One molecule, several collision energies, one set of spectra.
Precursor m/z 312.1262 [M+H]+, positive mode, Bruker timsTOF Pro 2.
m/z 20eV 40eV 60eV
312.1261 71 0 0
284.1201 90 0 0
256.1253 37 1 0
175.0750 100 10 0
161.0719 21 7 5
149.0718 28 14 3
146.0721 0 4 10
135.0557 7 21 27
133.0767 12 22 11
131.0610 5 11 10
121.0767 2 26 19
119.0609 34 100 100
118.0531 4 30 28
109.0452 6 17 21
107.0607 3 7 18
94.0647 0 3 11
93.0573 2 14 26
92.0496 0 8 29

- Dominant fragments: 135.0557 C7H7N2O+; 119.0609 C7H7N2+; 109.0452 C7H6F+; 107.0607 C6H7N2+; 94.0647 C6H8N+; 92.0496 C6H6N+
- Identify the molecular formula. C16H14FN5O
- Structure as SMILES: Cc1ncccc1NC(=O)c1cn(Cc2cccc(F)c2)nn1
